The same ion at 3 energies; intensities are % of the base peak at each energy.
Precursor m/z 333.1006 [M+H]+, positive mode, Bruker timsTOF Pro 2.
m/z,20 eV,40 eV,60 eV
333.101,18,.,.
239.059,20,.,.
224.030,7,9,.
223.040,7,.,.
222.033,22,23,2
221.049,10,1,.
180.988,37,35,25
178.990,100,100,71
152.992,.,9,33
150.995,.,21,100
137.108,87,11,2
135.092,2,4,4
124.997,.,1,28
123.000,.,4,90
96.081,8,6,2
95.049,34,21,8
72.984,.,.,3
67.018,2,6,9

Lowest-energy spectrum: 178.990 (C9H4ClO2+) on top. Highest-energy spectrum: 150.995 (C8H4ClO+) on top.
Q: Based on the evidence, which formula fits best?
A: C17H17ClN2O3
Q: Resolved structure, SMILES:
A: O=C(c1ccc(Cl)c2occc12)N1CCNC(=O)CC12CCC2
Q: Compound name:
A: 5-(7-chloro-1-benzofuran-4-carbonyl)-5,8-diazaspiro[3.6]decan-9-one
